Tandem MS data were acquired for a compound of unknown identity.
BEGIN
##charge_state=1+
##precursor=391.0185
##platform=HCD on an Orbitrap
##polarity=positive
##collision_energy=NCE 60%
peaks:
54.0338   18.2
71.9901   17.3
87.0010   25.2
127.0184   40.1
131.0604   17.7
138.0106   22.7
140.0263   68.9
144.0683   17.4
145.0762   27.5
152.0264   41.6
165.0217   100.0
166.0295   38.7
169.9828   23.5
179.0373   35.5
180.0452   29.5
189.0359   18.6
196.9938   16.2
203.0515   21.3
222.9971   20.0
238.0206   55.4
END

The [M+H]+ assignment implies a neutral mass of 391.0185 - 1.0073 = 390.0112 Da.
formula_candidates=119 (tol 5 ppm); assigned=C17H12Cl2N4OS; error=+0.9 ppm; rdbe=13
Product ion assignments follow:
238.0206 C10H9ClN3S+, loss of C7H4ClNO
179.0373 C9H8ClN2+, loss of C8H5ClN2OS
165.0217 C8H6ClN2+, loss of C9H7ClN2OS
152.0264 C8H7ClN+, loss of C9H6ClN3OS
140.0263 C7H7ClN+, loss of C10H6ClN3OS
Fragment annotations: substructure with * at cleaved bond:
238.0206 *C=C1N(C*)NC(=S)N1c1ccc(Cl)cc1
Answer: 1,7-bis(4-chlorophenyl)-2-thioxo-1,2,3,7-tetrahydro[1,2,4]triazolo[1,5-a]pyrazin-6(5H)-one; C17H12Cl2N4OS; O=C1CN2NC(=S)N(c3ccc(Cl)cc3)C2=CN1c1ccc(Cl)cc1
